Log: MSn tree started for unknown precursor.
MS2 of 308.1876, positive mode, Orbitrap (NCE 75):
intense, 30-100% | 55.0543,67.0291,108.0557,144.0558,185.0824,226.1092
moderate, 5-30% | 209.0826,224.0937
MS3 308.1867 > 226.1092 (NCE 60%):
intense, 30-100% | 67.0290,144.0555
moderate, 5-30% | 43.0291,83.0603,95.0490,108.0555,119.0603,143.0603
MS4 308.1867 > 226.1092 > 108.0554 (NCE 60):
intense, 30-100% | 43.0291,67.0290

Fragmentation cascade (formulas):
C18H22N5+ -(C6H10)-> C12H12N5+
ADDUCT: [M+H]+
FORMULA: C18H21N5
NAME: 2-METHYL-1-{5-METHYL-2-PHENYL-[1,2,4]TRIAZOLO[1,5-A]PYRIMIDIN-7-YL}PIPERIDINE
SMILES: Cc1cc(N2CCCCC2C)n2nc(-c3ccccc3)nc2n1
